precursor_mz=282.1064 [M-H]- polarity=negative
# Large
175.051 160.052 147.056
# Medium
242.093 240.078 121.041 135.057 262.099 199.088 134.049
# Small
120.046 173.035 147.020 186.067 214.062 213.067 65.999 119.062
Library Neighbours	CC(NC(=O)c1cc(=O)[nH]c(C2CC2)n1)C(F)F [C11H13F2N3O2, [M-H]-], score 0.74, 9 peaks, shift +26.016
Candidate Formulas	C14H19FNO2P (-0.2 ppm), C13H15F2N3O2 (+1.6 ppm), C18H18ClN (+3.2 ppm), C15H22ClNS (-8.7 ppm); 18 CHNOPSFCl formulas within 10 ppm
Formula	C13H15F2N3O2
Precursor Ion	C13H14F2N3O2-
Fragments	242.093 C13H12N3O2-; 175.051 C9H7N2O2-; 160.052 C8H6N3O-; 147.056 C8H7N2O-; 121.041 C6H5N2O-
Groups	amide, pyrrolidine, pyrimidine
Smiles	O=C(c1cc(=O)[nH]c(C2CC2)n1)N1CCCC1C(F)F
Name	2-cyclopropyl-6-[(2R)-2-(difluoromethyl)pyrrolidine-1-carbonyl]-3,4-dihydropyrimidin-4-one
Instrument	Bruker timsTOF Pro 2
Collision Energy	40 eV
Ccs	165.3
